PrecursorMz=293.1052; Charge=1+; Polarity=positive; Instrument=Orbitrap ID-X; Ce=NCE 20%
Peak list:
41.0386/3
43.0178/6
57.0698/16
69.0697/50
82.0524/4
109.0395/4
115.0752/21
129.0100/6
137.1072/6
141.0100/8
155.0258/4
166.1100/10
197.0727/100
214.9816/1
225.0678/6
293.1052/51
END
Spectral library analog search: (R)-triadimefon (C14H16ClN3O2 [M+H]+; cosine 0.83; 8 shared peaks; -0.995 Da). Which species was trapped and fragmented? [M+H]+. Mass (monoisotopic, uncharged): 292.0979. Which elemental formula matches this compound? C15H17ClN2O2. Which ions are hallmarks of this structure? 57.0698 = butyl cation. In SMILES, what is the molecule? CC(C)(C)C(=O)C(Oc1ccc(Cl)cc1)n1ccnc1. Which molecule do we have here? Climbazole.
